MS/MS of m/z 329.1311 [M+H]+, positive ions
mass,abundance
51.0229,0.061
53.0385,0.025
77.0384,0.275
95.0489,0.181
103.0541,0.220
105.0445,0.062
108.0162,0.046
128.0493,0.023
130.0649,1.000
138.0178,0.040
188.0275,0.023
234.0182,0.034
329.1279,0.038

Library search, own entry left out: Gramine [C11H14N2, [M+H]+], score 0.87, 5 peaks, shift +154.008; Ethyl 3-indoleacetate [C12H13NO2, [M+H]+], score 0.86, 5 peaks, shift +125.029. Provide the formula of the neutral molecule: C18H20N2O2S. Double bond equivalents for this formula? 10. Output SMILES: C(CSCc1c[nH]c2ccccc12)C(=O)NCc1ccc(C)o1. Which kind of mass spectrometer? Orbitrap ID-X, MSn scans merged into one pseudo-MS2. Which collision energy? NCE 20/30/40/60 merged.
